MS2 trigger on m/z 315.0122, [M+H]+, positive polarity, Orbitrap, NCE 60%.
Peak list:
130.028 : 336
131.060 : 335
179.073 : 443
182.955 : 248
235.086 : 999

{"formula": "C15H11BrN2O", "smiles": "Cn1nc(-c2ccc(Br)cc2)c2ccccc2c1=O"}
